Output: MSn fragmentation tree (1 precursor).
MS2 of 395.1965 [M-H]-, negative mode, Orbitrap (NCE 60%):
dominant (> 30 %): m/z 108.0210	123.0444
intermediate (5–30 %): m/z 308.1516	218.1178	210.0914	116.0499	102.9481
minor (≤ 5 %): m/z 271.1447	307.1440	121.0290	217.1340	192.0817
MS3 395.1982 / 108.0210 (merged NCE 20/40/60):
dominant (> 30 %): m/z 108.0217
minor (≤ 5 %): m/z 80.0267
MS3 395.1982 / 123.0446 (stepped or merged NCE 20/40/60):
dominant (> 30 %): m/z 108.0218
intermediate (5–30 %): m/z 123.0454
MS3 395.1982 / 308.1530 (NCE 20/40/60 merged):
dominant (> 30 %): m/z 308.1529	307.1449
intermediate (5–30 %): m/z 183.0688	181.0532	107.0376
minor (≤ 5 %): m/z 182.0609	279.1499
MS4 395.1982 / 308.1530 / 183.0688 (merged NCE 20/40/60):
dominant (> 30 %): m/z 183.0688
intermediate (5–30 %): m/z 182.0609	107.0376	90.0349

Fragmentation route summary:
C23H27N2O4-, minus C17H23N2O2 gives C6H4O2-
C23H27N2O4-, minus C16H20N2O2 gives C7H7O2-
C23H27N2O4-, minus C4H7O2 gives C19H20N2O2-, minus C7H11NO gives C12H9NO-
formula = C23H28N2O4
smiles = COc1ccccc1OC(C)C(=O)Nc1cccc(C(=O)N2CCC(C)CC2)c1
